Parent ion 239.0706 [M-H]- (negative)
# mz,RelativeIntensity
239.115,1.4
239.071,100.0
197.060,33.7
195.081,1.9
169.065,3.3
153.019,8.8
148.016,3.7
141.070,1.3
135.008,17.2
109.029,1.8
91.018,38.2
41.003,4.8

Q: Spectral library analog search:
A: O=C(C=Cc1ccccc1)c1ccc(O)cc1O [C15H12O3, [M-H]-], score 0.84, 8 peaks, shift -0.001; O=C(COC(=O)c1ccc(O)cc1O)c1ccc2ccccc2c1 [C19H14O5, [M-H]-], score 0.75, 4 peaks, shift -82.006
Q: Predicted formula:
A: C15H12O3
Q: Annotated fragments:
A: 197.060 C13H9O2-; 169.065 C12H9O-; 148.016 C8H4O3-; 135.008 C7H3O3-; 91.018 C6H3O-; 41.003 C2HO-
Q: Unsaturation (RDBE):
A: 10
Q: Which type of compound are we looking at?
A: Phenylpropanoids and polyketides > Flavonoids
Q: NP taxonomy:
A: Shikimates and Phenylpropanoids / Flavonoids / Flavanones
Q: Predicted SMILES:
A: O=C1CC(c2ccccc2)Oc2cc(O)ccc21
Q: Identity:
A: 7-hydroxyflavanone
Q: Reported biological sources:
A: Virola surinamensis, Zuccagnia punctata and 3 more
Q: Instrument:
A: Orbitrap ID-X
Q: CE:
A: merged NCE 20/45/60
